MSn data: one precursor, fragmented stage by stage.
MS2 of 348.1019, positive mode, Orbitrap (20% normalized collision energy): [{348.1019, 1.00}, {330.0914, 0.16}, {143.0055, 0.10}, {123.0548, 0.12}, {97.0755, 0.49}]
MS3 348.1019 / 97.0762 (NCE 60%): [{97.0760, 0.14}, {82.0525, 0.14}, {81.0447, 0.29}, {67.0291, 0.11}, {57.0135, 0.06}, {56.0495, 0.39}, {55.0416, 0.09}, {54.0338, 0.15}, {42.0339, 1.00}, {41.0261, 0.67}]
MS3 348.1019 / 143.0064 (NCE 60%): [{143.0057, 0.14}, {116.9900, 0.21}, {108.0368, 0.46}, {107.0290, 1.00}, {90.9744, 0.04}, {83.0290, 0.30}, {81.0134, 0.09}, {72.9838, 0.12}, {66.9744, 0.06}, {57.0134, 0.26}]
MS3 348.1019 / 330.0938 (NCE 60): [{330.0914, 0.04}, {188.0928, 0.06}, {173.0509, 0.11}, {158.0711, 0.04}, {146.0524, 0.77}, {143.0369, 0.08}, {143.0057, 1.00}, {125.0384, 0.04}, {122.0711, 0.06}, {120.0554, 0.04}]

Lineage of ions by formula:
C16H16ClFN5O+, minus C11H7ClFN3O gives C5H9N2+
C16H16ClFN5O+, minus C9H11N5O gives C7H5ClF+
C16H16ClFN5O+, minus H2O gives C16H14ClFN5+
Fragmented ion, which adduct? [M+H]+. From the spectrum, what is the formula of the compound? C16H15ClFN5O. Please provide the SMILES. c1ccc(Cl)c(Cn2ccc(NC(=O)c3cn(C)nc3C)n2)c1F.
